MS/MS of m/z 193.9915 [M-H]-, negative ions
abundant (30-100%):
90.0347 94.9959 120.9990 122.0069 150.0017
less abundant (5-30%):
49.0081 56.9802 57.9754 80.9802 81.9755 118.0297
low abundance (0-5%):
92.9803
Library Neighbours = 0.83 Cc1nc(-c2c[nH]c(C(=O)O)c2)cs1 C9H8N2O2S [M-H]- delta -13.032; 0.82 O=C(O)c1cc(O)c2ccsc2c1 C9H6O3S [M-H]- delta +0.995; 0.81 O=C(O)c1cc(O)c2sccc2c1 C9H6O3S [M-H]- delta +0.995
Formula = C8H5NO3S
Precursor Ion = C8H4NO3S-
Smiles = O=C(O)c1cc2ccsc2c(=O)[nH]1
Instrument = Orbitrap ID-X
Collision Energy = NCE 60%
